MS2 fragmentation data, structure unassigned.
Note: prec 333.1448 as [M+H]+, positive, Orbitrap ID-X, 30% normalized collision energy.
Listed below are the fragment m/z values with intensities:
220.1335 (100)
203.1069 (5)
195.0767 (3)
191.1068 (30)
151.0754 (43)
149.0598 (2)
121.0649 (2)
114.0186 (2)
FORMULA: C17H20N2O5
SMILES: COc1ccc(OC)c(C2CCCN2Cc2nc(C(=O)O)co2)c1
